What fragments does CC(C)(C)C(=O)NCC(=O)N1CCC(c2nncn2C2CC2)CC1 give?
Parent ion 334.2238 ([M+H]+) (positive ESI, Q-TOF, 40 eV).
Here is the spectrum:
| m/z | rel. int. | ion |
|---|---|---|
| 82.065 | 49 | C5H8N+ |
| 110.072 | 32 | C5H8N3+ |
| 151.099 | 90 | C7H11N4+ |
| 176.119 | 36 | C10H14N3+ |
| 191.129 | 63 | C10H15N4+ |
| 193.145 | 999 | C10H17N4+ |
| 233.140 | 44 | C12H17N4O+ |
